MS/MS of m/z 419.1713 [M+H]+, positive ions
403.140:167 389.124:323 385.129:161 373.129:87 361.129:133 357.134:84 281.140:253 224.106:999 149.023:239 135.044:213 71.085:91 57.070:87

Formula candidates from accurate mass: C23H22N4O4 (-0.2 ppm), C20H31FO4S2 (-1.8 ppm), C16H19F5N8 (-3.0 ppm), C23H25ClF2N2O (+4.0 ppm), C17H32F2O5S2 (-4.5 ppm); 79 CHNOPSFCl formulas within 5 ppm
Formula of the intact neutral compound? C23H22N4O4
Assigned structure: COc1cc(C(=O)Nc2ccc(-c3cn4ccc(C)nc4n3)cc2)cc(OC)c1OC
MS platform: Orbitrap ID-X
Collision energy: 60% (normalized)
